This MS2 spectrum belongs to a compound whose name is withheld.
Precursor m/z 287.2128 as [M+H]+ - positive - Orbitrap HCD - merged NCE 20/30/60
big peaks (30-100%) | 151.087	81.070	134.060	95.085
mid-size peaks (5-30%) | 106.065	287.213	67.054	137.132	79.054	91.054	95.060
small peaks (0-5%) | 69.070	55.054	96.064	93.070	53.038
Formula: C18H26N2O
Smiles: NC(=O)c1ccc(CNC2CCCCC23CCCC3)cc1
